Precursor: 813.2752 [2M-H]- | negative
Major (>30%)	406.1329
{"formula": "C21H21N5O2S", "instrument": "Bruker timsTOF Pro 2", "collision_energy": "20 eV", "ccs": "274.9"}
